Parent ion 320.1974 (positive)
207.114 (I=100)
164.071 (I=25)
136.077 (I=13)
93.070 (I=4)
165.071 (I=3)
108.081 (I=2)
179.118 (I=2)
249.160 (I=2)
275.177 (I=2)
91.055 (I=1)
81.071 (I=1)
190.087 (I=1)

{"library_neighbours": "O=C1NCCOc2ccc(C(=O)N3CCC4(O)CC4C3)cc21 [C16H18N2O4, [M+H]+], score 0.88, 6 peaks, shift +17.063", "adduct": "[M+H]+", "neutral_mass": "319.1896", "formula": "C17H25N3O3", "smiles": "CC(C)CC1C(=O)NCCN1C(=O)c1cc(C(C)C)[nH]c(=O)c1", "instrument": "Bruker timsTOF Pro 2", "collision_energy": "40 eV", "ccs": "181.1"}
